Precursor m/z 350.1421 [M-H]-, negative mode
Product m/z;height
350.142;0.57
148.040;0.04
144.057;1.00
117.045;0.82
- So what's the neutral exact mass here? 351.1495
- What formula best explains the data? C19H18FN5O
- State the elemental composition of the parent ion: C19H17FN5O-
- Write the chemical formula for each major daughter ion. 144.057 C8H6N3-, 117.045 C7H5N2-
- Structural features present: amide; aniline nitrogen; benzene ring; pyrrolidine; aryl fluoride
- Structural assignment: O=C(Nc1c(F)cccc1N1CCCC1)c1ncn(-c2ccccc2)n1
- MS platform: Bruker timsTOF Pro 2
- CE: 20 eV
- Collision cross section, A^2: 190.5
